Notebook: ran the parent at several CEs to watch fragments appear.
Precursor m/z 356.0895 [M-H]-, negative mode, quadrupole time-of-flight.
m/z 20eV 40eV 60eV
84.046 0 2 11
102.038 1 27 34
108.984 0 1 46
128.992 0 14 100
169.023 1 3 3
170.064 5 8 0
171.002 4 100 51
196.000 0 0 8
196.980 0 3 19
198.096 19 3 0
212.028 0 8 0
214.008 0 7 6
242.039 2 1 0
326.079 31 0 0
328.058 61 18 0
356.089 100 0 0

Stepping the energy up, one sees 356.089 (C17H20ClFNO2S-) lose its lead to 128.992 (C6H3ClF-).
{"fragments": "328.058 C15H16ClFNO2S-, 326.079 C16H18ClFNOS-, 198.096 C10H16NOS-, 171.002 C8H5ClFO-, 128.992 C6H3ClF-, 108.984 C6H2Cl-, 102.038 C4H8NS-, 84.046 C4H6NO-", "formula": "C17H21ClFNO2S", "smiles": "CCSC1(CNC(=O)C2CCOC2c2ccc(Cl)c(F)c2)CC1", "name": "rac-(2R,3R)-2-(4-chloro-3-fluorophenyl)-N-{[1-(ethylsulfanyl)cyclopropyl]methyl}oxolane-3-carboxamide"}
